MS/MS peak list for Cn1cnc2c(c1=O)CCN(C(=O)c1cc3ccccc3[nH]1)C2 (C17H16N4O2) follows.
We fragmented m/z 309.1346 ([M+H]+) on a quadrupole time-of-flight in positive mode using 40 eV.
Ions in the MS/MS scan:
| m/z | rel. int. |
|---|---|
| 65.0387 | 15 |
| 80.0496 | 20 |
| 92.0497 | 83 |
| 108.0447 | 30 |
| 116.0499 | 23 |
| 144.0450 | 62 |
| 149.0717 | 100 |
| 192.0778 | 32 |
Ion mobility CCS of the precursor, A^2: 176.3
